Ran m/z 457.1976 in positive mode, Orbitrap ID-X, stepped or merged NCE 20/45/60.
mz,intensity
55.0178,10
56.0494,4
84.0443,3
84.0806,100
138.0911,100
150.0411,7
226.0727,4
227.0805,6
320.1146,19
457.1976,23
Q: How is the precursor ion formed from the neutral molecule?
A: [M+H]+
Q: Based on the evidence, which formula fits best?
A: C25H24N6O3
Q: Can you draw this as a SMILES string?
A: C=CC(=O)N1CCCC(n2c(=O)n(-c3ccc(Oc4ccccc4)cc3)c3c(N)ncnc32)C1
